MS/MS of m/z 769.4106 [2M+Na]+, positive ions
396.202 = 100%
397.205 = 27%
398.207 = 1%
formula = C19H27N5O3
instrument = Bruker timsTOF Pro 2
collision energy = stepped 20/40/60 eV
ccs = 286.9
